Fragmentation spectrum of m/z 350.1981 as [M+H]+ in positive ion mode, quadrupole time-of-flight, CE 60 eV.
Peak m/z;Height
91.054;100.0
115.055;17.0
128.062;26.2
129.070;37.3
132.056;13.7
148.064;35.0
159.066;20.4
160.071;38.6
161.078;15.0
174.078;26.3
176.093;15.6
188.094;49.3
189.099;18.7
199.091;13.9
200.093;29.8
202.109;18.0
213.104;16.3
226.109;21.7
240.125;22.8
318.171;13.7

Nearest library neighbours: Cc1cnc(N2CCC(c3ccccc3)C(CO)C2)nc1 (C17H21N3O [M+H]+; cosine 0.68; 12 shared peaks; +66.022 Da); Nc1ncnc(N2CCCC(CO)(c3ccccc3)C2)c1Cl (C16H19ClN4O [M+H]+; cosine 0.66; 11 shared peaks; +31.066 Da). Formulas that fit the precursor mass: C20H23N5O (+1.6 ppm), C17H24FN5O2 (-1.7 ppm), C20H31NS2 (+3.0 ppm), C19H27NO5 (+5.4 ppm), C14H27F4NO4 (+9.2 ppm); 30 CHNOPSFCl formulas within 10 ppm. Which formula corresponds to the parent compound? C20H23N5O. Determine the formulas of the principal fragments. 200.093 C10H10N5+; 188.094 C9H10N5+; 174.078 C8H8N5+; 129.070 C10H9+; 91.054 C7H7+. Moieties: alcohol; benzene ring; piperidine; imidazole; pyrimidine. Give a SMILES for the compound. OCC1(c2ccccc2)CCCN(c2ncnc3c2ncn3C2CC2)C1.
